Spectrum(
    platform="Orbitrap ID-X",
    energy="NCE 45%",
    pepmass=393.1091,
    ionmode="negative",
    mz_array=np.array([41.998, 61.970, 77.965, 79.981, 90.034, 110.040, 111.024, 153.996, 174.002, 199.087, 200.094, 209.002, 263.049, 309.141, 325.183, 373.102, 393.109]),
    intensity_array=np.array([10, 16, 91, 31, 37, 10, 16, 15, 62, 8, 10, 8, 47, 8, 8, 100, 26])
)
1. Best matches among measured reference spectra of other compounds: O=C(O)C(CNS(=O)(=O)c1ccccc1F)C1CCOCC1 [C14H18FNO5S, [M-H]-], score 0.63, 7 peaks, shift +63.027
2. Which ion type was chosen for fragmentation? [M-H]-
3. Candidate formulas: C9H25Cl2N8O3P (-0.1 ppm), C19H20F2N2O3S (+0.3 ppm), C13H22N4O8S (+1.4 ppm), C17H15ClN10 (-1.5 ppm), C11H24FN2O10P (+2.8 ppm); 91 CHNOPSFCl formulas within 5 ppm
4. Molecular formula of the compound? C19H20F2N2O3S
5. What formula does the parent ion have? C19H19F2N2O3S-
6. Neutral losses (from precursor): FH (hydrogen fluoride) to 373.102
7. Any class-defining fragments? 41.998 = cyanate
8. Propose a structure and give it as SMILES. NS(=O)(=O)c1cc(C(=O)N2CCCCC2Cc2ccc(F)cc2)ccc1F
